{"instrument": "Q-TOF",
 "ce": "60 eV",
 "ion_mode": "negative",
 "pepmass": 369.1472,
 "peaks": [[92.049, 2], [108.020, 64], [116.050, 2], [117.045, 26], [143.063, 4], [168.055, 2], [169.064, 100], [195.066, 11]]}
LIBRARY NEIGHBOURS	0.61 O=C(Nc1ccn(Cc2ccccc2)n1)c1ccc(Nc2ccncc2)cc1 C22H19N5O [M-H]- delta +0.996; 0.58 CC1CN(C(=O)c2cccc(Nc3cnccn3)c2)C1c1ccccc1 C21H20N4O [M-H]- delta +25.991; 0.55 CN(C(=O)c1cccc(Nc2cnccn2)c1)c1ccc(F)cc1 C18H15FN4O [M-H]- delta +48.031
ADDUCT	[M-H]-
CANDIDATE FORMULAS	C21H18N6O (+0.7 ppm), C21H26N2S2 (+2.0 ppm), C20H22N2O5 (+4.3 ppm), C17H26N2O5S (-4.8 ppm), C10H24Cl2N10O (+9.0 ppm); 87 CHNOPSFCl formulas within 10 ppm
FORMULA	C21H18N6O
PRECURSOR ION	C21H17N6O-
SMILES	O=C(Nc1cnn(Cc2ccccc2)c1)c1ccc(Nc2ncccn2)cc1
